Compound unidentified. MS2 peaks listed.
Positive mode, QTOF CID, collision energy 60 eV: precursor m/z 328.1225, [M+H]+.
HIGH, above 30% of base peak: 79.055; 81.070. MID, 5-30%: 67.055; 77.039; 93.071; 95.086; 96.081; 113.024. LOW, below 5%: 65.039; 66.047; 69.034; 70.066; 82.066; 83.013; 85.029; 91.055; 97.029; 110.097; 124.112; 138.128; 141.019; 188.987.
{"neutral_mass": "327.1140", "precursor_ion": "C15H22NO5S+", "fragments": "113.024 C5H5O3+; 81.070 C6H9+; 79.055 C6H7+; 77.039 C6H5+; 67.055 C5H7+", "formula": "C15H21NO5S", "rdbe": "6", "groups": "ester, methoxy, sulfonamide, piperidine, furan", "smiles": "COC(=O)c1coc(S(=O)(=O)N2CCCC3(CCCC3)C2)c1"}
